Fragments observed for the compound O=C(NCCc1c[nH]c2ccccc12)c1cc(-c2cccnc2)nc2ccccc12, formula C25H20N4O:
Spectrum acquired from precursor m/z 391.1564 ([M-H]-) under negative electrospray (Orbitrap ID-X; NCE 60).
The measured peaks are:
41.998 (999, CNO-), 204.068 (181, C14H8N2-), 205.076 (520, C14H9N2-), 223.087 (70)
